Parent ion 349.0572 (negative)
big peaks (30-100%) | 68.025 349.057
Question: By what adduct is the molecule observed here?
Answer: [M-H]-
Question: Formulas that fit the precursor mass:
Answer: C10H13ClF2N8S (+1.2 ppm), C13H6F4N8 (-1.9 ppm), C16H16FN2O2PS (-2.7 ppm), C17H16ClFN2OS (-3.2 ppm); 64 CHNOPSFCl formulas within 5 ppm
Question: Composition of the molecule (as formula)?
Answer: C17H16ClFN2OS
Question: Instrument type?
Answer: Orbitrap ID-X
Question: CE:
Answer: 20% (normalized)
